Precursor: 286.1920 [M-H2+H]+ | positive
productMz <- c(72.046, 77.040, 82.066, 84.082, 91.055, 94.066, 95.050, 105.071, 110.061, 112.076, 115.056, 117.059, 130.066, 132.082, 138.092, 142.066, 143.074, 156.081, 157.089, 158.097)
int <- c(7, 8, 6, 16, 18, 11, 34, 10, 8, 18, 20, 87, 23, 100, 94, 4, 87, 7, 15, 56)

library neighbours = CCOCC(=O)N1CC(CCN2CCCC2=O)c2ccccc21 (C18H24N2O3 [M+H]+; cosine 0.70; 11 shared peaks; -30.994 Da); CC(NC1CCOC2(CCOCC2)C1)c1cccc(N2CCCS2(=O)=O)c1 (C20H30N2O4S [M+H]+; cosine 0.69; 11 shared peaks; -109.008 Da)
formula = C17H25N3O
precursor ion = C17H24N3O+
fragments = 143.074 C10H9N+; 138.092 C8H12NO+; 132.082 C9H10N+
diagnostic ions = 91.055 = benzyl/tropylium
groups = amide; primary amine; aniline nitrogen; benzene ring
smiles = CC1Cc2ccccc2N1CCNC(=O)C1CCC(N)C1
instrument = Bruker timsTOF Pro 2
collision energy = 60 eV
ccs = 163.0
